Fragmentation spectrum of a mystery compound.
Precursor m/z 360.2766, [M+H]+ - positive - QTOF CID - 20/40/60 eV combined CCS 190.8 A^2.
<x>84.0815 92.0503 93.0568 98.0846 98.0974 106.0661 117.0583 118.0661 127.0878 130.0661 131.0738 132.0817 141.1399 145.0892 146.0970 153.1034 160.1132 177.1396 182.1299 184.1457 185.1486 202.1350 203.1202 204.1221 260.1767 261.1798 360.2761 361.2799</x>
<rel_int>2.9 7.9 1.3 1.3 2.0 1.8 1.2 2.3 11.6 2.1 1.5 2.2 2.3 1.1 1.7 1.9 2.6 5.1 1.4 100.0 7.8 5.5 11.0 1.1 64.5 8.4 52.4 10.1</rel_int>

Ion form [M+H]+; neutral M computed as 360.2766 - 1.0073 = 359.2693.
Searched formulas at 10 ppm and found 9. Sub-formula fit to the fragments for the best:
C17H34FN5O2 -0.9 ppm, 53%
C20H33N5O +2.3 ppm, 89%
C18H38N3O2P -2.3 ppm, 52%
C19H38ClN3O -2.8 ppm, 50%
Preferred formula C20H33N5O -- +2.3 ppm, RDBE 7, strongest fragment support.
Major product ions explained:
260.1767 C15H22N3O+, loss of C5H12N2
203.1202 C12H15N2O+, loss of C8H19N3
202.1350 C12H16N3+, loss of C8H18N2O
184.1457 C9H18N3O+, loss of C11H16N2
177.1396 C11H17N2+, loss of C9H17N3O
127.0878 C6H11N2O+, loss of C14H23N3
92.0503 C6H6N+, loss of C14H28N4O
Explained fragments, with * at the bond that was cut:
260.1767 *CC(C)NC(=O)N1CCC(Cc2cccnc2)CC1
203.1202 *C(=O)N1CCC(Cc2cccnc2)CC1
184.1457 *C(=O)NC(C)CN1CCN(C)CC1
177.1396 *N1CCC(Cc2cccnc2)CC1
It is N-[1-(4-methylpiperazin-1-yl)propan-2-yl]-4-[(pyridin-3-yl)methyl]piperidine-1-carboxamide, C20H33N5O; SMILES string CC(CN1CCN(C)CC1)NC(=O)N1CCC(Cc2cccnc2)CC1.
